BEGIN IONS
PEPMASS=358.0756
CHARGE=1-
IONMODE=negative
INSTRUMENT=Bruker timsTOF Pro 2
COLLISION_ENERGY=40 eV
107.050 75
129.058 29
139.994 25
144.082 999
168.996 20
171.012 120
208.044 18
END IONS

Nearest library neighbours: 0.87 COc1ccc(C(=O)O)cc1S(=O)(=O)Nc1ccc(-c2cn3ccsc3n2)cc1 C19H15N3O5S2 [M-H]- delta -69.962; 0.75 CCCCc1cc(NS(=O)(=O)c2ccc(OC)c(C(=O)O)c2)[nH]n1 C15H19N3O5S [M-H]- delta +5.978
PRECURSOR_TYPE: [M-H]-
Possible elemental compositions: C18H17NO5S (+0.4 ppm), C11H20ClF5NO2P (-3.2 ppm), C17H20Cl2FNO2 (-7.3 ppm), C10H18FN3O8S (+8.4 ppm); 108 CHNOPSFCl formulas within 10 ppm
Molecular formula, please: C18H17NO5S
Molecular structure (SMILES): COc1cc(S(=O)(=O)N2CC3(CC3)c3ccccc32)ccc1C(=O)O
